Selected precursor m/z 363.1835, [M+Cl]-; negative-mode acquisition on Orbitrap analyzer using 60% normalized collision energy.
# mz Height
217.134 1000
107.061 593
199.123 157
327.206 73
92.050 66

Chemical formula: C20H28N2O2
Formula, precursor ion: C20H28ClN2O2-
Groups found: amide, benzene ring
Enter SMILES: O=C(Nc1ccccc1NC(=O)C1CCCCC1)C1CCCCC1
